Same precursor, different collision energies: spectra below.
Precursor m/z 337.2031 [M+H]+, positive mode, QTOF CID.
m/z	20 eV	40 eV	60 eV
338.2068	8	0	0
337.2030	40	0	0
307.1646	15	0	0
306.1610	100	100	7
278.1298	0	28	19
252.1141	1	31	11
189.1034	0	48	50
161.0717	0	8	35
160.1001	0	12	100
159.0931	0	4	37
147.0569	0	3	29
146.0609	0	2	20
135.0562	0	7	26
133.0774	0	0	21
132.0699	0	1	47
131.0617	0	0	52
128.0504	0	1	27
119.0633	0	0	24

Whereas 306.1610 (C19H20N3O+) is the most intense fragment under gentle conditions, 160.1001 (C10H12N2+) prevails under harsh ones.
Formula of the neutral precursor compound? C20H24N4O
SMILES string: CNC1CCCN(c2ccc(C(=O)N3CCc4ccccc43)cn2)C1
